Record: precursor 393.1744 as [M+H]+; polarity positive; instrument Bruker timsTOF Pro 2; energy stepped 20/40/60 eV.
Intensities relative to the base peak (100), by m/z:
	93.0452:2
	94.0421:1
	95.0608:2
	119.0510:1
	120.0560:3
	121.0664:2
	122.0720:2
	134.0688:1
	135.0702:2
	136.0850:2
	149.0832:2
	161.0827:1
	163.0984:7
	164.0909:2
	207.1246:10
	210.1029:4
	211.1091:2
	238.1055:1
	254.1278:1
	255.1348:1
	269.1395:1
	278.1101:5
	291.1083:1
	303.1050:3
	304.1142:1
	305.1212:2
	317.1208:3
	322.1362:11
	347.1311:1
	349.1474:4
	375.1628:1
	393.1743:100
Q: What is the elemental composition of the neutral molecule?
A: C19H22F2N4O3
Q: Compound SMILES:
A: FC(F)Oc1ccc(C2CN(c3ccnc(N4CCOCC4)n3)CCO2)cc1
